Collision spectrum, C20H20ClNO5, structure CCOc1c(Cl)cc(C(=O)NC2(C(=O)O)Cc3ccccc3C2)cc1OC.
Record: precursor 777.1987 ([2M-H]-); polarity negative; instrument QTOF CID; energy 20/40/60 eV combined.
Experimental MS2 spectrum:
#Peak m/z	Int.
115.055	26
228.044	85
264.103	61
280.097	22
344.106	166
388.095	1000
